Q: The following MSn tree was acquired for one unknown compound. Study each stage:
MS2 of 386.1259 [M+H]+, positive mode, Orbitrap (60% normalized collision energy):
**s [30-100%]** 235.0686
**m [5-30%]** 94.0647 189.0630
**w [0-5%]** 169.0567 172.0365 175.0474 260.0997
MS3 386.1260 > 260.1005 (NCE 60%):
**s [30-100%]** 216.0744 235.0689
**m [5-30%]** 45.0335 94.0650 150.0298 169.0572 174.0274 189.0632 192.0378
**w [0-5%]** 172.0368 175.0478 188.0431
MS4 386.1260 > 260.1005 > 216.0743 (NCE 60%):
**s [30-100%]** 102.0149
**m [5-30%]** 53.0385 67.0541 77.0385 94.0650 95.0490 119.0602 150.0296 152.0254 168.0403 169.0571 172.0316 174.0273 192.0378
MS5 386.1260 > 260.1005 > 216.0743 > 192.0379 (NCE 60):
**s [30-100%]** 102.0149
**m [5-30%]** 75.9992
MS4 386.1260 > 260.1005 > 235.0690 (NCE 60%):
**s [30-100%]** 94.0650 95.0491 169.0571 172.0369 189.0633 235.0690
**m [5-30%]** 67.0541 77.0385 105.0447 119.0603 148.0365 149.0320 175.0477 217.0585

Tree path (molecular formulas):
C16H19F3N5OS+ -(C5H6N2S)-> C11H13F3N3O+ -(C2H4O)-> C9H9F3N3+ -(FH5)-> C9H4F2N3+
1. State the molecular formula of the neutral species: C16H18F3N5OS
2. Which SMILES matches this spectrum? O=C(c1nc(C(F)(F)F)n2c1CCCC2)N1CCN(c2nccs2)CC1
